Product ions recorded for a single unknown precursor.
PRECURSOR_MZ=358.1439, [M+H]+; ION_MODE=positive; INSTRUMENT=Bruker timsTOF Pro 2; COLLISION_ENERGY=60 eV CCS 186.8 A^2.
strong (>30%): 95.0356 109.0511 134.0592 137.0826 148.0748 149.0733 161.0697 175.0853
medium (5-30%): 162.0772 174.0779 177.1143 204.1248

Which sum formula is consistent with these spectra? C18H20ClN5O. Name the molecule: 2-(3-chlorophenyl)-4-{5-propyl-[1,2,4]triazolo[1,5-a]pyrimidin-7-yl}morpholine. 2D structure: CCCc1cc(N2CCOC(c3cccc(Cl)c3)C2)n2ncnc2n1.
